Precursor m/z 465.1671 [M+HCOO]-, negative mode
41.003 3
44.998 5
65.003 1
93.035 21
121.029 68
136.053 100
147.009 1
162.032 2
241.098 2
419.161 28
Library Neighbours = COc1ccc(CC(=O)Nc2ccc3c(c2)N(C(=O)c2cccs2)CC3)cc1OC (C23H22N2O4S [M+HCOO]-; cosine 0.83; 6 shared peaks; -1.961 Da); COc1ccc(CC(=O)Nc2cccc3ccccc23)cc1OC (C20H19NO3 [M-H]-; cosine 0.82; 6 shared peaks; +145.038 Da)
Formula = C24H24N2O5
Fragments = 419.161 C24H23N2O5-, 136.053 C8H8O2-, 121.029 C7H5O2-, 93.035 C6H5O-, 41.003 C2HO-
Neutral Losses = CH2O2 (formic acid from the adduct) to 419.161
Smiles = COc1ccc(CC(=O)Nc2ccc3c(c2)CN(C(=O)c2ccco2)CC3)cc1OC
Instrument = Orbitrap ID-X, MSn scans merged into one pseudo-MS2
Collision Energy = merged NCE 15/20/40/60
